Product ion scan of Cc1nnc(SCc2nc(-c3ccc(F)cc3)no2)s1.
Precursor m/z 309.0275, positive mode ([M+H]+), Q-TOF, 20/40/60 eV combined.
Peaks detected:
172.984[100%]
97.040[22%]
69.045[18%]
144.989[15%]
174.980[12%]
309.028[10%]
137.051[7%]
101.017[6%]
Ion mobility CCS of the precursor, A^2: 165.8
